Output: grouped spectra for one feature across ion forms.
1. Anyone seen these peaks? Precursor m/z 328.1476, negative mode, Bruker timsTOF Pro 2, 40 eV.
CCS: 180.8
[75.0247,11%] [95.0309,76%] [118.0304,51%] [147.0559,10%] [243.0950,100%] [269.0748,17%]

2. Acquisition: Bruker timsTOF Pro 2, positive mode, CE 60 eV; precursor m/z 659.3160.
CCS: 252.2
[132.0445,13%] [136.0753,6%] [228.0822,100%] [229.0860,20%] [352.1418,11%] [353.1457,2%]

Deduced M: 329.1549 from 328.1476 as [M-H]-, 329.1544 from 659.3160 as [2M+H]+.
1. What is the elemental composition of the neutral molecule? C18H20FN3O2
2. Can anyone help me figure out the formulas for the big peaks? from the [M-H]- precursor, 269.0748 C15H10FN2O2-; 243.0950 C14H12FN2O-; 147.0559 C8H7N2O-; 95.0309 C6H4F-
3. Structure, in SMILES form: c1cc(F)cc(C(=O)Nc2cccc(CNC(=O)NC(C)C)c2)c1
